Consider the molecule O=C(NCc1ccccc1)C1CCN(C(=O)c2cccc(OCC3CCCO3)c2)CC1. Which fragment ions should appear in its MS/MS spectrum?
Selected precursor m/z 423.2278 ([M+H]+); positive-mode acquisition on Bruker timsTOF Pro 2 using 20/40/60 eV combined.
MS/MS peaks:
SHORT: 85.0650 [C5H9O+], 133.0653 [C9H9O+], 316.1546 [C18H22NO4+], 65.0389 [C5H5+], 201.1387 [C13H17N2+]. MEDIUM: 93.0341 [C6H5O+], 91.0548 [C7H7+]. TALL: 205.0865 [C12H13O3+], 121.0293 [C7H5O2+], 423.2288 [C25H31N2O4+].
